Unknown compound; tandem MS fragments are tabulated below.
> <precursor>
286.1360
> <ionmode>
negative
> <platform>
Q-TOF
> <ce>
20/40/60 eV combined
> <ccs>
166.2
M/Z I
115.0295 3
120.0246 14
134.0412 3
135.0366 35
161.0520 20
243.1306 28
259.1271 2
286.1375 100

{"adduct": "[M-H]-", "formula": "C16H18FN3O", "groups": "amide; aniline nitrogen; nitrile; benzene ring; pyrrolidine; aryl fluoride", "smiles": "N#Cc1c(F)cccc1N1C(C(N)=O)CC2CCCCC21", "name": "1-(2-cyano-3-fluorophenyl)-octahydro-1H-indole-2-carboxamide"}
